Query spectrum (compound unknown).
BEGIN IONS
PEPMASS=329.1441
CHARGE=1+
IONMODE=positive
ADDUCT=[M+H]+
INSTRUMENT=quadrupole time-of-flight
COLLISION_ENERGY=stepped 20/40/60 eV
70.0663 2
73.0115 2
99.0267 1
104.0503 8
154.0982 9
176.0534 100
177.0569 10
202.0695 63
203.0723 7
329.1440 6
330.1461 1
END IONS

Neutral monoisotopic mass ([M+H]+): 329.1441 - 1.0073 = 328.1368 Da
Of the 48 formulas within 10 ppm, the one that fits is C17H20N4OS (+3.2 ppm, RDBE 10).
Fragment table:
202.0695 C12H12NS+, loss of C5H9N3O
176.0534 C10H10NS+, loss of C7H11N3O
154.0982 C7H12N3O+, loss of C10H9NS
Here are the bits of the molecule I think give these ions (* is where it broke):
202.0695 *C(C)c1sc(-c2ccccc2)nc1C
176.0534 *c1sc(-c2ccccc2)nc1C
154.0982 *C(C)N(C)Cc1nc(C)no1
Structure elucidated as c1ccc(-c2nc(C)c(C(C)N(C)Cc3nc(C)no3)s2)cc1; its formula is C17H20N4OS.
Can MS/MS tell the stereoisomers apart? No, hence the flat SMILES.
